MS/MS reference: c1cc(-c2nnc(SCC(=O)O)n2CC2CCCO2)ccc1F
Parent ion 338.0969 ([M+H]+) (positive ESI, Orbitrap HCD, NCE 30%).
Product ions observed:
Large | 85.0646 [C5H9O+] 338.0964 [C15H17FN3O3S+] 43.0178 [C2H3O+] 67.0540 [C5H7+]
Medium | 57.0697 [C4H9+] 254.0392 [C10H9FN3O2S+] 236.0286 [C10H7FN3OS+] 208.0337 [C9H7FN3S+]
Small | 234.9751 226.0444 [C9H9FN3OS+] 55.0541 [C4H7+]
